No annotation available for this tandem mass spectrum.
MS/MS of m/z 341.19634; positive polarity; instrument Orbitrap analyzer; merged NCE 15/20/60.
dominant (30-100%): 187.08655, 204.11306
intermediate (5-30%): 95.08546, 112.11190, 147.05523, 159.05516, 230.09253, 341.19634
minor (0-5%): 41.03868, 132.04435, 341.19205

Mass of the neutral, [M+H]+ basis: 341.19634 - 1.0073 = 340.1891 Da
19 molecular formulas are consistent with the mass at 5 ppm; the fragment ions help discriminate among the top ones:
C14H25ClN8 0.0 ppm, 90%
C9H22F2N10O2 -1.4 ppm, 90%
C12H21FN10O +2.0 ppm, 90%
C19H24N4O2 -2.5 ppm, 100%
Since C19H24N4O2 explains more fragment intensity than any rival, it was chosen (-2.5 ppm, RDBE 10).
Fragments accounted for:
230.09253 C12H12N3O2+, loss of C7H13N
204.11306 C11H14N3O+, loss of C8H11NO
187.08655 C11H11N2O+, loss of C8H14N2O
159.05516 C9H7N2O+, loss of C10H18N2O
147.05523 C8H7N2O+, loss of C11H18N2O
112.11190 C7H14N+, loss of C12H11N3O2
95.08546 C7H11+, loss of C12H14N4O2
Final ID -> CC(Cn1ncc2ccccc2c1=O)NC(=O)NC1CC2CCC1C2 | C19H24N4O2
